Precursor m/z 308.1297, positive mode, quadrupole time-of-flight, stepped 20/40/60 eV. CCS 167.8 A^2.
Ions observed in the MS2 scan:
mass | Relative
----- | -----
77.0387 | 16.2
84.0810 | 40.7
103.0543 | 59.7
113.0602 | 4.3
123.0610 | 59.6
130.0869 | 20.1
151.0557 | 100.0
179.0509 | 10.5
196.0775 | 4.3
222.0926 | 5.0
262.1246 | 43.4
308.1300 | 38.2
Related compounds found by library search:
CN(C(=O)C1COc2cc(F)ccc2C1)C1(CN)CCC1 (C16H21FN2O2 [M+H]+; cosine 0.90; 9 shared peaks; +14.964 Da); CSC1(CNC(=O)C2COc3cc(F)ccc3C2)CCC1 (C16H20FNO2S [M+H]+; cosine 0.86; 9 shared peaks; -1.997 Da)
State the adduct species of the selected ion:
[M+H]+
Determine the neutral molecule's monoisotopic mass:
307.1220
Formula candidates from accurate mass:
C16H18FNO4 (+1.4 ppm), C13H19F2NO5 (-2.3 ppm), C10H20F3NO6 (-6.0 ppm), C9H21N7OS2 (-8.1 ppm); 35 CHNOPSFCl formulas within 10 ppm
Provide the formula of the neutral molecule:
C16H18FNO4
Label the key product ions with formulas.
151.0557 C9H8FO+; 123.0610 C8H8F+; 103.0543 C8H7+
Which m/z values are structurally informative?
77.0387 = phenyl
Annotated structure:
O=C(NC(CC1CC1)C(=O)O)C1COc2cc(F)ccc2C1
Title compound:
3-cyclopropyl-2-[(7-fluoro-3,4-dihydro-2H-1-benzopyran-3-yl)formamido]propanoic acid
